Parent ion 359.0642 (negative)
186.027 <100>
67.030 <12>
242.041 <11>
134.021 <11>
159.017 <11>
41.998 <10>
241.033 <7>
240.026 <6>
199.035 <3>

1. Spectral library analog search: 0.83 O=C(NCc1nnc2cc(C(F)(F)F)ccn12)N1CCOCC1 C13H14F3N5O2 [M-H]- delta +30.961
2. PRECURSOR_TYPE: [M+Cl]-
3. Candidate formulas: C13H11F3N6O (+0.5 ppm), C10H20F3O6P (-0.5 ppm), C13H19F3N2S2 (+1.9 ppm), C26H12 (+2.8 ppm), C12H15F3N2O5 (+4.6 ppm); 37 CHNOPSFCl formulas within 5 ppm
4. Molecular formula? C13H11F3N6O
5. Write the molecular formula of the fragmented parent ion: C13H11ClF3N6O-
6. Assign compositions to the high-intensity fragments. 67.030 C3H3N2-, 41.998 CNO-
7. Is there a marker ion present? 41.998 = cyanate
8. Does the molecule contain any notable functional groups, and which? amide, pyridine, imidazole, trifluoromethyl
9. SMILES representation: FC(F)(F)c1ccn2c(CNC(=O)Cn3ccnc3)nnc2c1
10. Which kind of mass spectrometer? Orbitrap ID-X
11. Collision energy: NCE 60%
